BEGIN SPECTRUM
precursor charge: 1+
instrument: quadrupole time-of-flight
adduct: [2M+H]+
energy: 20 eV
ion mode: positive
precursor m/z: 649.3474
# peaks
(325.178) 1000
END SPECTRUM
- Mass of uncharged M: 324.1699
- Determine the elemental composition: C17H20N6O
- Which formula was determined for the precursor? C34H41N12O2+
